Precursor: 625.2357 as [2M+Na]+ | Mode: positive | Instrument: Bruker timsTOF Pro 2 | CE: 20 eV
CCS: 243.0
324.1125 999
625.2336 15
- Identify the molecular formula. C16H16FN3O2
- How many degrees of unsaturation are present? 10
